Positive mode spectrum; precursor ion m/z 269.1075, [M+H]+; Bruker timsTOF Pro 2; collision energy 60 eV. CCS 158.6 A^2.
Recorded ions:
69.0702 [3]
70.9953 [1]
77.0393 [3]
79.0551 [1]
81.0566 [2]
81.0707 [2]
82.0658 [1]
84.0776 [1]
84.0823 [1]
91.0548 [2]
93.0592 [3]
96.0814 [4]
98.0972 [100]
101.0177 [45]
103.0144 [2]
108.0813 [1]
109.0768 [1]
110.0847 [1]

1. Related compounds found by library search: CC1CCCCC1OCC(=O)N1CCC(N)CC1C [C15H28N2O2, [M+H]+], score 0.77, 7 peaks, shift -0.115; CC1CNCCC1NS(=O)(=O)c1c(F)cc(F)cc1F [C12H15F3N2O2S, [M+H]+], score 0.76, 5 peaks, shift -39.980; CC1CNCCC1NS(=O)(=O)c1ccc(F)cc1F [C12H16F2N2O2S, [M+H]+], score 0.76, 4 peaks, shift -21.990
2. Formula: C11H16N4O2S
3. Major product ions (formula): 101.0177 C3H5N2S+; 98.0972 C6H12N+; 96.0814 C6H10N+
4. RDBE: 6
5. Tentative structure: Cc1nnsc1C(=O)N1CCC(C)CC1C(N)=O
